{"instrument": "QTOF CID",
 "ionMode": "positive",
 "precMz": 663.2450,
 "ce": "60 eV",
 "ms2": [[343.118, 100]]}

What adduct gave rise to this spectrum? [2M+Na]+. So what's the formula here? C18H16N4O2.
